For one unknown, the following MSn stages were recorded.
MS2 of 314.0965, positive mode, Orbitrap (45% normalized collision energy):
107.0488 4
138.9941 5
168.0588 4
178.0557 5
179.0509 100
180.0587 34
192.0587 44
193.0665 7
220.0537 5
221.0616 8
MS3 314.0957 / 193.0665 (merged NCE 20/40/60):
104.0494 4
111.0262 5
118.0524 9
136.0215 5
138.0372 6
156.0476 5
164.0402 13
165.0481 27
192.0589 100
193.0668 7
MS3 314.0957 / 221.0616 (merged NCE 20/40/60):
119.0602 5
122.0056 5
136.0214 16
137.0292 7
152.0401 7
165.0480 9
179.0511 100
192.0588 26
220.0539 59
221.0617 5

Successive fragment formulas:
C16H16N3O2S+, minus C7H5O2 gives C9H11N3S+
C16H16N3O2S+, minus C6H5O gives C10H11N3OS+
The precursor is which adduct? [M+H]+
Deduce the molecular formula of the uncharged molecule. C16H15N3O2S
Any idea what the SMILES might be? Cc1cc(C)c2sc(NC(=O)COc3ccccc3)nc2n1
